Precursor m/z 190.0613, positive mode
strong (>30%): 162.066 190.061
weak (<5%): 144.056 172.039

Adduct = [M+H]+
Neutral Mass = 189.0538
Candidate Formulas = C9H7N3O2 (+1.0 ppm), C4H10F3N3S (-3.9 ppm), C6H11ClF3N (+4.3 ppm)
Formula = C9H7N3O2
Fragments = 162.066 C8H8N3O+; 144.056 C8H6N3+
Instrument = Orbitrap ID-X
Collision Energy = NCE 20
